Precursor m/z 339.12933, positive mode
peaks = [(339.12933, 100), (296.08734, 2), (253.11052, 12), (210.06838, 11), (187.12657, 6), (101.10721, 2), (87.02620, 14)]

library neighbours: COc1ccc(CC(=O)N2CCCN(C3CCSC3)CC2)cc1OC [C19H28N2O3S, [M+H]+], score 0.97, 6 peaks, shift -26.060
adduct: [M+H]+
formula: C17H23ClN2OS
precursor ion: C17H24ClN2OS+
fragments: 253.11052 C13H18ClN2O+, 210.06838 C11H13ClNO+, 87.02620 C4H7S+
groups: amide, tertiary amine, thioether, benzene ring, aryl chloride
smiles: O=C(Cc1ccccc1Cl)N1CCCN(C2CCSC2)CC1
instrument: Orbitrap ID-X
collision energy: 20% (normalized)
